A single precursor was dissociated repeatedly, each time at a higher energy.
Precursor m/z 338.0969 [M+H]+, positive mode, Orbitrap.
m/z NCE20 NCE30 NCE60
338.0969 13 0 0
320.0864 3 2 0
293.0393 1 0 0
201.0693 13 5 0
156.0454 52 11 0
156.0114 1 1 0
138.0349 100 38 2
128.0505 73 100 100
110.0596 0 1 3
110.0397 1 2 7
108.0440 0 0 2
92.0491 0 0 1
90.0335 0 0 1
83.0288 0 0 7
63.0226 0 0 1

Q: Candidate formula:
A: C15H16FN3O3S
Q: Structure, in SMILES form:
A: c1cc(CC(=O)Nc2cccc(S(=O)(=O)N(C)C)c2)ncc1F
